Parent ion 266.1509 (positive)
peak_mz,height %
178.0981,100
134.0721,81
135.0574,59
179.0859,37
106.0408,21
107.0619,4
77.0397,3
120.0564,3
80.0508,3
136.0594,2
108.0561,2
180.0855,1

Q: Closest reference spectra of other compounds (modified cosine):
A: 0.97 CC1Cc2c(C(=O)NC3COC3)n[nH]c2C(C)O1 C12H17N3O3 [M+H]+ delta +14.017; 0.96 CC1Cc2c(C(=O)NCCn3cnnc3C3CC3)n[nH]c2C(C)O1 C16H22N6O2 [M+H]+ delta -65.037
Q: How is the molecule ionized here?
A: [M+H]+
Q: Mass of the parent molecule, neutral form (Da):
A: 265.1426
Q: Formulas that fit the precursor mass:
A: C13H19N3O3 (+3.7 ppm), C11H16FN7 (-5.7 ppm), C7H20N7O2P (+7.6 ppm), C10H23N3O3S (-9.0 ppm), C8H17F2N7O (-10.0 ppm); 11 CHNOPSFCl formulas within 10 ppm
Q: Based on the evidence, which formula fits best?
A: C13H19N3O3
Q: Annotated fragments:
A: 178.0981 C9H12N3O+, 134.0721 C7H8N3+, 120.0564 C6H6N3+, 107.0619 C6H7N2+, 106.0408 C5H4N3+
Q: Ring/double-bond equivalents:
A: 6
Q: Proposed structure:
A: CC1Cc2c(C(=O)NC3(C)COC3)n[nH]c2C(C)O1
Q: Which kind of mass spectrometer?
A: Bruker timsTOF Pro 2
Q: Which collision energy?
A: 40 eV
